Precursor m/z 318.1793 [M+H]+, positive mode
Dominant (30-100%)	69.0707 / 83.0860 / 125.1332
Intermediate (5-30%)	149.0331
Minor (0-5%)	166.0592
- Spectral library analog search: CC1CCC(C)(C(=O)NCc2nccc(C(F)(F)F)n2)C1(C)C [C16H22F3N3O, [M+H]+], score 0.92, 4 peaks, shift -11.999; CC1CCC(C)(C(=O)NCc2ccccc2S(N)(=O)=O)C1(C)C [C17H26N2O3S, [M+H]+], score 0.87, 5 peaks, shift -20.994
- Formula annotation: C15H22F3N3O
- Label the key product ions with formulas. 166.0592 C5H7F3N3+; 149.0331 C5H4F3N2+; 125.1332 C9H17+; 83.0860 C6H11+; 69.0707 C5H9+
- How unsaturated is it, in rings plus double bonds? 5
- Structure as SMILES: c1(C(F)(F)F)c[nH]c(CNC(=O)C2(C)CCC(C)C2(C)C)n1
- Which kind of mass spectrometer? Bruker timsTOF Pro 2
- Collision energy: 40 eV
- Collision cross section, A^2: 175.5
